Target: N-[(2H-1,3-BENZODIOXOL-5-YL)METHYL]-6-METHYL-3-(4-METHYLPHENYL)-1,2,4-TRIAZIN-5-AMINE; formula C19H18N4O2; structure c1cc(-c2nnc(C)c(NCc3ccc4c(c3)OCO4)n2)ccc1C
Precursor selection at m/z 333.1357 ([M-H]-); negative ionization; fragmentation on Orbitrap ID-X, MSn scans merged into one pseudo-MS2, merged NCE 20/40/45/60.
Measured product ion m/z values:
41.014;14,
93.035;23,
120.045;9,
121.029;7,
172.088;11,
199.099;100,
305.141;15,
333.136;91
